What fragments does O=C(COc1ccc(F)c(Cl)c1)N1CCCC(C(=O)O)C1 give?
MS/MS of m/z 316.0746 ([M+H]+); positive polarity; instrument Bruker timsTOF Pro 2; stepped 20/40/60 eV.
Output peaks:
{82.0656, 9%} "C5H8N+"
{84.0812, 34%} "C5H10N+"
{94.0659, 22%}
{95.0298, 10%} "C6H4F+"
{126.0922, 31%} "C7H12NO+"
{128.0715, 23%} "C6H10NO2+"
{128.9913, 22%} "C6H3ClF+"
{142.0874, 8%} "C7H12NO2+"
{152.0718, 100%}
{159.0015, 19%} "C7H5ClFO+"
{242.0750, 8%} "C12H14ClFNO+"
{270.0698, 25%} "C13H14ClFNO2+"
{298.0648, 29%} "C14H14ClFNO3+"
{316.0753, 43%} "C14H16ClFNO4+"
CCS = 170.4
